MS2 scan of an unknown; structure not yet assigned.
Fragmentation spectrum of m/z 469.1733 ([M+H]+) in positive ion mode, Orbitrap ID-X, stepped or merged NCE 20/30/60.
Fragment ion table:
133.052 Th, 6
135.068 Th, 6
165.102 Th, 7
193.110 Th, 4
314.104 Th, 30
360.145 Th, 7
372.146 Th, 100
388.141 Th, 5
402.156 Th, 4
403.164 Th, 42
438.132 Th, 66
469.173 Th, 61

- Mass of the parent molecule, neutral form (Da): 468.1677
- Formula, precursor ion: C23H26ClN6O3+
- Give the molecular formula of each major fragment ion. 438.132 C22H21ClN5O3+; 372.146 C21H18N5O2+; 360.145 C20H18N5O2+; 314.104 C18H12N5O+; 165.102 C9H13N2O+
- What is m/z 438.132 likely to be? C22H21ClN5O3+
- In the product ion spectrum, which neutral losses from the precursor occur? CH5N (methylamine) to 438.132
- Molecular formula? C23H25ClN6O3
- Sum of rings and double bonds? 14
- Chemotaxonomic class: Organoheterocyclic compounds > Oxazinanes > Morpholines
- Which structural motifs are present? amide, methoxy, aniline nitrogen, benzene ring, morpholine, pyrimidine, aryl chloride
- Tentative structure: CNC(=O)c1ccccc1Nc1nc(Nc2ccc(N3CCOCC3)cc2OC)ncc1Cl
